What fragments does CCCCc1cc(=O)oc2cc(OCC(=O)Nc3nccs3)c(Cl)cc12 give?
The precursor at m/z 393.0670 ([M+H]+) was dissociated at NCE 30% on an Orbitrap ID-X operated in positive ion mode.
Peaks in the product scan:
major [over 30%]: m/z 100.0089 [C3H4N2S+] 101.0167 [C3H5N2S+] 113.0167 [C4H5N2S+] 141.0117 [C5H5N2OS+] 142.0196 [C5H6N2OS+] 253.0626 [C13H14ClO3+]
moderate [5 to 30%]: m/z 126.9961 [C4H3N2OS+] 265.0627 [C14H14ClO3+] 393.0673 [C18H18ClN2O4S+]
minor [up to 5%]: m/z 99.0136 231.1019 [C14H15O3+] 237.0676 [C13H14ClO2+] 293.0575 [C15H14ClO4+]
